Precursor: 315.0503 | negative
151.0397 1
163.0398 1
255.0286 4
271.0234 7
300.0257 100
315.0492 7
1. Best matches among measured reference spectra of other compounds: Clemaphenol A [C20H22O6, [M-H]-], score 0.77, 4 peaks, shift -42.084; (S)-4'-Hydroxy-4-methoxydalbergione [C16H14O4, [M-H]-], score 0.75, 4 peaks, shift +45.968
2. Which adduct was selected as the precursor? [M-H]-
3. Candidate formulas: C7H9ClF4N8 (+0.3 ppm), C16H12O7 (-2.3 ppm), C9H14F6O3S (+2.5 ppm), C8H14ClFN4O6 (-3.2 ppm), C9H17FN2O5S2 (+4.1 ppm); 41 CHNOPSFCl formulas within 5 ppm
4. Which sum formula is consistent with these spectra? C16H12O7
5. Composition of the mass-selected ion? C16H11O7-
6. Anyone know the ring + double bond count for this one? 11
7. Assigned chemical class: O-methylated flavonoids
8. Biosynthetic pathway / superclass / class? Shikimates and Phenylpropanoids > Flavonoids > Flavonols
9. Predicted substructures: phenol; methoxy; benzene ring
10. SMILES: COc1c(-c2ccc(O)c(O)c2)oc2cc(O)cc(O)c2c1=O
11. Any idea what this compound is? 3-O-Methylquercetin
12. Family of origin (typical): Asteraceae
13. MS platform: Orbitrap ID-X
14. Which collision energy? NCE 30%
